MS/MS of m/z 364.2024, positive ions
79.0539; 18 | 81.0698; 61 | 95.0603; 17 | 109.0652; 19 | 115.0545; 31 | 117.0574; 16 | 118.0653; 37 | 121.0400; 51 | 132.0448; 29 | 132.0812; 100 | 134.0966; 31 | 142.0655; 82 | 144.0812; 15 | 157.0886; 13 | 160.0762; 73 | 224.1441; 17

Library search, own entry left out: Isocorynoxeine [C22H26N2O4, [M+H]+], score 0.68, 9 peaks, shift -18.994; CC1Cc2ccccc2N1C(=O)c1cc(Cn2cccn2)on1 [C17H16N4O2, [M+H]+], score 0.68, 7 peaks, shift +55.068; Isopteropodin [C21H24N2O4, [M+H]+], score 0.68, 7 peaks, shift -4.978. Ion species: [M+H]+. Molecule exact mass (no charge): 363.1947. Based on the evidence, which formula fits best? C22H25N3O2. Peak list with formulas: 160.0762 C10H10NO+, 142.0655 C10H8N+, 132.0812 C9H10N+, 121.0400 C6H5N2O+, 81.0698 C6H9+. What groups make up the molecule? amide, benzene ring, pyridine. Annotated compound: 2-(2-methyl-2,3-dihydro-1H-indole-1-carbonyl)-N-(pyridin-4-yl)cyclohexane-1-carboxamide. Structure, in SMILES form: CC1Cc2ccccc2N1C(=O)C1CCCCC1C(=O)Nc1ccncc1. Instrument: Bruker timsTOF Pro 2. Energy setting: 60 eV. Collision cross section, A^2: 194.7.
